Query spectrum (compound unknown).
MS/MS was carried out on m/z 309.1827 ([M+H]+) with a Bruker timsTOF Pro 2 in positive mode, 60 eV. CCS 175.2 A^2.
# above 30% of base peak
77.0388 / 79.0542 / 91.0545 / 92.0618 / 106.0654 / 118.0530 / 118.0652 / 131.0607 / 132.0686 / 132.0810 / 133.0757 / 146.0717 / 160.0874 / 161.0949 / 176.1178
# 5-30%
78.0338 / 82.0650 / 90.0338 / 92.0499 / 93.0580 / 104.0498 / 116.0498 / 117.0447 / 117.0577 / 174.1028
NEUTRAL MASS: 308.1749
FRAGMENTS: 132.0686 C8H8N2+; 131.0607 C8H7N2+; 118.0530 C7H6N2+
FORMULA: C17H20N6
RDBE: 11
GROUPS: aniline nitrogen; nitrile; pyridine; pyrrolidine
SMILES: c1cnc(N2CCCC2c2ccc(N(C)C)nn2)c(C#N)c1C
